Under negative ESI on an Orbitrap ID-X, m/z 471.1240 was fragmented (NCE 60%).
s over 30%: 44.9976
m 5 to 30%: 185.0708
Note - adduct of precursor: [M+HCOO]-. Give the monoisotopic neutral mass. 426.1259. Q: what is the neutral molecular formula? C22H20ClFN4O2. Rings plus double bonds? 14. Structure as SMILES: O=C(Cn1cnc(-c2ccccc2)cc1=O)N1CCN(c2ccc(F)c(Cl)c2)CC1.
